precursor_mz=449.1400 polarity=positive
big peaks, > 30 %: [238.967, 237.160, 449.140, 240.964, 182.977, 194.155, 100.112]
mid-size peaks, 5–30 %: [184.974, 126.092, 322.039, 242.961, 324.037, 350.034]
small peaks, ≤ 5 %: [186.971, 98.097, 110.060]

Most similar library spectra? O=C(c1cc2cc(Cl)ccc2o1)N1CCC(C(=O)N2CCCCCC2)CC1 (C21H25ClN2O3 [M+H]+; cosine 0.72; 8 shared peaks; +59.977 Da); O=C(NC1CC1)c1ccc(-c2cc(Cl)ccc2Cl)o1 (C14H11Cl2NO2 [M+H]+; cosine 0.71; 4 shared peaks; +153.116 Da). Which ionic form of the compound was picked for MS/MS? [M+H]+. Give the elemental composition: C23H26Cl2N2O3. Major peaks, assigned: 350.034 C17H14Cl2NO3+; 322.039 C16H14Cl2NO2+; 238.967 C11H5Cl2O2+; 237.160 C13H21N2O2+; 194.155 C12H20NO+; 182.977 C9H5Cl2+; 126.092 C7H12NO+; 100.112 C6H14N+. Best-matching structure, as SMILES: O=C(c1ccc(-c2cccc(Cl)c2Cl)o1)N1CCC(C(=O)N2CCCCCC2)CC1. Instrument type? Bruker timsTOF Pro 2. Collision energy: 20/40/60 eV combined. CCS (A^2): 203.3.
